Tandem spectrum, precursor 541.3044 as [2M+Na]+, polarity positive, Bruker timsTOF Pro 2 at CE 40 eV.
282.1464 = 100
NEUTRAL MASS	259.1572
FORMULA	C16H21NO2
